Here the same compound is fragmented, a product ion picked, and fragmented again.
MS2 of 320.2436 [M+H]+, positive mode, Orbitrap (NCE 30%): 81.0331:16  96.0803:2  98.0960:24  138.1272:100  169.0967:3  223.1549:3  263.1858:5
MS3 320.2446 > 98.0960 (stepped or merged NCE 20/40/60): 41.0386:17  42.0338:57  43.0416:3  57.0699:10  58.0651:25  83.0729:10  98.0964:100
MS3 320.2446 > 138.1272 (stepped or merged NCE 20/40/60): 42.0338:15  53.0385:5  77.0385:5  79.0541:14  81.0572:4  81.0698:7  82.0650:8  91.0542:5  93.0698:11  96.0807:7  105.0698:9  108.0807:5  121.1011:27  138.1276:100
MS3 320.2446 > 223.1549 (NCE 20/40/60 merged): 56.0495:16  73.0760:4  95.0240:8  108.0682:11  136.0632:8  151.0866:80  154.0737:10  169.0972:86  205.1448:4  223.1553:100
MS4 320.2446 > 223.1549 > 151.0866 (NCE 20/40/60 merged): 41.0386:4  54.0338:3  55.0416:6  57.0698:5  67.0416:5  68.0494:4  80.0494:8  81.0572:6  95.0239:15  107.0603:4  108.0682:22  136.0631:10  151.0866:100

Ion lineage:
C17H30N5O+ -(C11H18N4O)-> C6H12N+
C17H30N5O+ -(C8H14N4O)-> C9H16N+
C17H30N5O+ -(C6H11N)-> C11H19N4O+ -(C3H8N2)-> C8H11N2O+
{"formula": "C17H29N5O", "smiles": "CC1(C)CC(=NNC(=O)c2cc(C(C)(C)C)[nH]n2)CC(C)(C)N1"}
